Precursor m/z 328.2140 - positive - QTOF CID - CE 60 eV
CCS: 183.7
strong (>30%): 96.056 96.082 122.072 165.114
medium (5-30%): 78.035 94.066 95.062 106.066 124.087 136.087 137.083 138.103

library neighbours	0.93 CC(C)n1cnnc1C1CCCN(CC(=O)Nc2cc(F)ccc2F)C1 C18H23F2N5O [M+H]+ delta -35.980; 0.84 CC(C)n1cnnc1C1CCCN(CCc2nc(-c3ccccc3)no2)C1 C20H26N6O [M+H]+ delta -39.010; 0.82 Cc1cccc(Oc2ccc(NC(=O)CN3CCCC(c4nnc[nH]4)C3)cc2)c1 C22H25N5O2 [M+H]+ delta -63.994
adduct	[M+H]+
formula	C18H25N5O
precursor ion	C18H26N5O+
name	N-phenyl-2-{3-[4-(propan-2-yl)-4H-1,2,4-triazol-3-yl]piperidin-1-yl}acetamide
smiles	CC(C)n1cnnc1C1CCCN(CC(=O)Nc2ccccc2)C1
